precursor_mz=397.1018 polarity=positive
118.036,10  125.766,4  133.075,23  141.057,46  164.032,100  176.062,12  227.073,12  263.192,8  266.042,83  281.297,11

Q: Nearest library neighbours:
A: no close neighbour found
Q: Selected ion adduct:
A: [M+H]+
Q: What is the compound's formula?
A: C18H15F3N2O5
Q: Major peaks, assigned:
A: 266.042 C13H7F3NO2+, 164.032 C6H5F3NO+
Q: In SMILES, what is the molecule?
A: O=C(O)C1CN(C(=O)c2ccc(Oc3ccc(C(F)(F)F)cn3)cc2)CCO1
Q: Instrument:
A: Bruker timsTOF Pro 2
Q: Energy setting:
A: 20/40/60 eV combined
Q: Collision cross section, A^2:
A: 211.1
